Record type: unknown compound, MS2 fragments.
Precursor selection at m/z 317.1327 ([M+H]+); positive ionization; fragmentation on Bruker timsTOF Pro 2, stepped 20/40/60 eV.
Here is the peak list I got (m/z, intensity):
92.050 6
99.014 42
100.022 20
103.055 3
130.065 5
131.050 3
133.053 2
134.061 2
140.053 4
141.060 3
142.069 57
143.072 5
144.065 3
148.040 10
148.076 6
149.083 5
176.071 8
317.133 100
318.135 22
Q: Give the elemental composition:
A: C17H20N2O2S
Q: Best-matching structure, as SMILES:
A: CC(C)Cc1ncc(C(=O)N2CCCc3cccc(O)c32)s1
